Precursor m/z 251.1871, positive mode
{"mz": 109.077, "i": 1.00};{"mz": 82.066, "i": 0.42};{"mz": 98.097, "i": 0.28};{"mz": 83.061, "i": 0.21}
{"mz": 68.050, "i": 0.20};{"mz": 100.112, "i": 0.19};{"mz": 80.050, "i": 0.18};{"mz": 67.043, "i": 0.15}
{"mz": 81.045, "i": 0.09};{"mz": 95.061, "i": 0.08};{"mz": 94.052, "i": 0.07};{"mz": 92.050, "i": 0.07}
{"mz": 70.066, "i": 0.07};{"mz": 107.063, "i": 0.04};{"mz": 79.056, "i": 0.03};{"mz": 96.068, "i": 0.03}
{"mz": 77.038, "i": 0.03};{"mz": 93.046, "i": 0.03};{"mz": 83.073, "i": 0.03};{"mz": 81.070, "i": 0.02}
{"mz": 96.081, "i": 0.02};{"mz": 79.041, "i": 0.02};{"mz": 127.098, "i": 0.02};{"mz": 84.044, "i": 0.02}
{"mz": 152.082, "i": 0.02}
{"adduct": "[M+H]+", "formula": "C13H22N4O", "smiles": "Cn1cc(CCNC(=O)N2CCCCCC2)cn1", "instrument": "Bruker timsTOF Pro 2", "collision_energy": "60 eV", "ccs": "158.4"}
